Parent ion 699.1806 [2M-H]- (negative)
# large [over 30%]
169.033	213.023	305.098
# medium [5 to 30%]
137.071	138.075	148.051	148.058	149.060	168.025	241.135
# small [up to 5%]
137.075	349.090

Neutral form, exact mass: 350.0936. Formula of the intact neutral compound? C16H18N2O5S. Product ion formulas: 213.023 C9H9O4S-, 169.033 C8H9O2S-, 137.071 C7H9N2O-. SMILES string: c1cn(C)c(=O)c(NS(=O)(=O)c2cc(C)c(C)c(C(=O)O)c2)c1C. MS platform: Bruker timsTOF Pro 2. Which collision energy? 60 eV. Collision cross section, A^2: 247.4.
